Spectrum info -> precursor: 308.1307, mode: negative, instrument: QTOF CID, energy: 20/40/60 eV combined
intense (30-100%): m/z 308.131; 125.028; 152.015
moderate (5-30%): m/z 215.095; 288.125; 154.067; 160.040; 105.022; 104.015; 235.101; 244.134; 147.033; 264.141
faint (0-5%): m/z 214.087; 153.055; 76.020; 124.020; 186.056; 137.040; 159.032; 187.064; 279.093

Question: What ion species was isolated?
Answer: [M-H]-
Question: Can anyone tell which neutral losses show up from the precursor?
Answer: FH (hydrogen fluoride) to 288.125
Question: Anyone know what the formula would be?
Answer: C16H20FNO4
Question: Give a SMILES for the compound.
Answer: CCOc1ccc(NC(=O)C2CCCC(C(=O)O)C2)c(F)c1
